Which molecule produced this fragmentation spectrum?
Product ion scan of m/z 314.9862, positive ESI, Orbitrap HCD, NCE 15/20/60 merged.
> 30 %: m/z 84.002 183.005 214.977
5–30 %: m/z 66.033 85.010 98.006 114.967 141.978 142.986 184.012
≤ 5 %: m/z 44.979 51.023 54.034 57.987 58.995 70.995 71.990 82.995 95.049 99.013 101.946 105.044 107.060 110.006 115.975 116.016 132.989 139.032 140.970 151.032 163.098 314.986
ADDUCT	[M+H]+
FORMULA	C10H10N4S4
SMILES	Cc1nnc(SCC#CCSc2nnc(C)s2)s1
